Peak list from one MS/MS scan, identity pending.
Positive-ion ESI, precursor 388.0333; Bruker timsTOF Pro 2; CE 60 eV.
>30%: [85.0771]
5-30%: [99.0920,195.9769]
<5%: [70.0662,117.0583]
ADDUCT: [M+H]+
NEUTRAL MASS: 387.0252
PRECURSOR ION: C14H19BrN3O3S+
FRAGMENTS: 195.9769 C8H7BrN+, 117.0583 C8H7N+, 99.0920 C5H11N2+, 85.0771 C4H9N2+
FORMULA: C14H18BrN3O3S
RDBE: 7
GROUPS: lactam; secondary amine; sulfonamide; benzene ring; piperazine; aryl bromide
SMILES: CC1CN(S(=O)(=O)c2cc3c(cc2Br)CCC(=O)N3)CCN1
